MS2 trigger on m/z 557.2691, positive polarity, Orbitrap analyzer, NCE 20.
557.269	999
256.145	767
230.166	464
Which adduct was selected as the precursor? [M+H]+
Empirical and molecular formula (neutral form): C31H33FN6O3
What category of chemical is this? Azoles / Pyrazoles
SMILES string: Cc1ccc(-n2nc(C(C)(C)C)cc2NC(=O)NCc2cc(F)ccc2Oc2ccc3c(cnn3CCO)c2)cc1
Putative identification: Pexmetinib
